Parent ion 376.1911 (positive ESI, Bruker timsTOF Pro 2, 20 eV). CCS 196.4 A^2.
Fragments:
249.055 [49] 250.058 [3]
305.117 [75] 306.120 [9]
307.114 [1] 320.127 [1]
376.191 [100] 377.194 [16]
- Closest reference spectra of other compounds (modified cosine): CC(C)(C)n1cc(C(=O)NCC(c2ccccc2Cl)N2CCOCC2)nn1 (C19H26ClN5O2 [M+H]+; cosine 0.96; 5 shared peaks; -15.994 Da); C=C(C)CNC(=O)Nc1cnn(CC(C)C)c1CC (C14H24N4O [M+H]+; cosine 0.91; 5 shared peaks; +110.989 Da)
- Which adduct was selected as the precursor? [M+H]+
- What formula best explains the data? C19H26ClN5O
- MS2 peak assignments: 305.117 C15H18ClN4O+, 249.055 C11H10ClN4O+
- Losses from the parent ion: C4H9N (pyrrolidine) to 305.117
- Proposed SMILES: c1ccc(Cl)cc1C(CNC(=O)c1ncn(C(C)(C)C)n1)N1CCCC1
